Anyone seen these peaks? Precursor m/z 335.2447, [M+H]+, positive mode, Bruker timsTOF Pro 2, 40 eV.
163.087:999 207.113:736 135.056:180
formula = C18H30N4O2
fragments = 207.113 C11H15N2O2+; 163.087 C9H11N2O+; 135.056 C7H7N2O+
groups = amide; tertiary amine; piperidine; pyrazole
smiles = CCn1nc2c(c1C(=O)N1CCC(N(C)C)CC1)CC(C)OC2C
